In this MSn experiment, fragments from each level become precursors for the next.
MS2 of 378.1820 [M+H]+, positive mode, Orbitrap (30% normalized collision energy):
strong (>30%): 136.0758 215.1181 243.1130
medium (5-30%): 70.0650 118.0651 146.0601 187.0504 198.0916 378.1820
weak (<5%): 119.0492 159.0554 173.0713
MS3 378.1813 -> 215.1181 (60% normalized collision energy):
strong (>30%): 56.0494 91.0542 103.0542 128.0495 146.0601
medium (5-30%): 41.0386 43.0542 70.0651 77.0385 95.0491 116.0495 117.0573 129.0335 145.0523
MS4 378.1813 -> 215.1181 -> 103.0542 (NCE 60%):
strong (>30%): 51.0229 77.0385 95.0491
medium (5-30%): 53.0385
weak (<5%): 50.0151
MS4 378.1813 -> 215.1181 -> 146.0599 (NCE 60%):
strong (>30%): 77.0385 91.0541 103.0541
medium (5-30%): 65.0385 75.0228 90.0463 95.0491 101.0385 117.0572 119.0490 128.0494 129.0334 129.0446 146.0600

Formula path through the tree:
C22H24N3O3+ -(C9H9NO2)-> C13H15N2O+ -(C5H8N2O)-> C8H7+
C22H24N3O3+ -(C9H9NO2)-> C13H15N2O+ -(C4H7N)-> C9H8NO+
formula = C22H23N3O3
smiles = CC(C)Cn1nc(CC(=O)NCC(=O)c2ccccc2)c2ccccc2c1=O
name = EiM08-38448
